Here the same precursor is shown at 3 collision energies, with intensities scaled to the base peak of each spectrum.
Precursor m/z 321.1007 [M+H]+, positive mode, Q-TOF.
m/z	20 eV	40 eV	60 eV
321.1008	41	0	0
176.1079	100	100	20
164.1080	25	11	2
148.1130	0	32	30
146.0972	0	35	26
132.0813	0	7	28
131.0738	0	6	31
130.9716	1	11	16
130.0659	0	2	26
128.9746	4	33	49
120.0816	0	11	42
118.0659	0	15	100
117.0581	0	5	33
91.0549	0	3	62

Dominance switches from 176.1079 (C11H14NO+) to 118.0659 (C8H8N+) across the collision energy range.
Question: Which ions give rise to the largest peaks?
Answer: 176.1079 C11H14NO+; 164.1080 C10H14NO+; 148.1130 C10H14N+; 146.0972 C10H12N+; 132.0813 C9H10N+; 131.0738 C9H9N+; 130.0659 C9H8N+; 128.9746 C5H2ClO2+
Question: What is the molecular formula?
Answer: C16H17ClN2O3
Question: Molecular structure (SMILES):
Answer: C(=O)(NCc1ccccc1N1CCOCC1)c1ccc(Cl)o1
